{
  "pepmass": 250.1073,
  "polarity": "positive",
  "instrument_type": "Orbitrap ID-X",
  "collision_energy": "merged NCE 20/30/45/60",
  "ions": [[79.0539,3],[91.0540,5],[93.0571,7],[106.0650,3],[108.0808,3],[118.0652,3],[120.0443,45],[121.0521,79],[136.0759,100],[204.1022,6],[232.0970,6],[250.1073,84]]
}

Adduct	[M+H]+
Neutral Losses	H2O (water) to 232.0970; CH2O2 (formic acid (or H2O + CO)) to 204.1022
Formula	C13H15NO4
Smiles	COc1ccccc1N1CC(C(=O)O)CCC1=O
